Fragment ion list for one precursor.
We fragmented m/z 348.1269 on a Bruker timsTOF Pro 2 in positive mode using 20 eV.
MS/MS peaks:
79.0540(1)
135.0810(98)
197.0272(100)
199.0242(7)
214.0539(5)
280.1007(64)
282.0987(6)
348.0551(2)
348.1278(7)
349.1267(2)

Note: [M+H]+ assumed; M = 348.1269 - 1.0073 = 347.1196 Da.
Accurate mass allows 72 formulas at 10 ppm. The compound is C18H21NO4S (+1.4 ppm, 9 rings plus double bonds).
Peak-by-peak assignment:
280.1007 C14H18NO3S+, loss of C4H4O
214.0539 C9H12NO3S+, loss of C9H10O
197.0272 C9H9O3S+, loss of C9H13NO
135.0810 C9H11O+, loss of C9H11NO3S
Substructures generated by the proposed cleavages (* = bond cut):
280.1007 *C1CCCCN1C(=O)c1cc(S(C)(=O)=O)ccc1C
214.0539 *N(*)C(=O)c1cc(S(C)(=O)=O)ccc1C
197.0272 *C(=O)c1cc(S(C)(=O)=O)ccc1C
135.0810 *CCCCC(*)c1ccco1
It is 2-(furan-2-yl)-1-(5-methanesulfonyl-2-methylbenzoyl)piperidine, C18H21NO4S; SMILES string Cc1ccc(S(C)(=O)=O)cc1C(=O)N1CCCCC1c1ccco1.
